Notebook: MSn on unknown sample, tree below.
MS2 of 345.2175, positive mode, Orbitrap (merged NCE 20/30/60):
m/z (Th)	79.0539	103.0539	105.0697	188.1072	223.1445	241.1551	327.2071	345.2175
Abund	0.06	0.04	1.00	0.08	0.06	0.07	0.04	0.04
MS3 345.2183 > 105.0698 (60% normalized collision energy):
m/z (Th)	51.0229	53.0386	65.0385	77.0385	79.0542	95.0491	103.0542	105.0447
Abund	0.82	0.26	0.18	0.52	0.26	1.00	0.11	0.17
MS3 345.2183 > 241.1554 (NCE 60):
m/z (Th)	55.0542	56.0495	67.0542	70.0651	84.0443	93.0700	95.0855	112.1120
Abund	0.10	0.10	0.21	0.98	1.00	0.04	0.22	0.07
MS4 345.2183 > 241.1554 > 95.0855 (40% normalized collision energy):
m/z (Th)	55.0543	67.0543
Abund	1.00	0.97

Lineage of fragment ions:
C20H29N2O3+ -(C12H20N2O3)-> C8H9+
C20H29N2O3+ -(C8H8)-> C12H21N2O3+ -(C5H10N2O3)-> C7H11+
- How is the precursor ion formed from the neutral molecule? [M+H]+
- Which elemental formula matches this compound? C20H28N2O3
- Give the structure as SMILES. CC(O)CC1CCCN1C(=O)C1CCC(=O)N1Cc1ccc(C)cc1
